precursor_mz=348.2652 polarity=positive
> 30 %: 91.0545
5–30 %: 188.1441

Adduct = [M+H]+
Neutral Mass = 347.2573
Formula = C20H33N3O2
Fragments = 188.1441 C13H18N+; 91.0545 C7H7+
Diagnostic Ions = 91.0545 = benzyl/tropylium
Rdbe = 6
Smiles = CC(C)C(C)(CO)NC(=O)NCC1CCN(Cc2ccccc2)CC1
Instrument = Bruker timsTOF Pro 2
Collision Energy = 60 eV
Ccs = 187.1
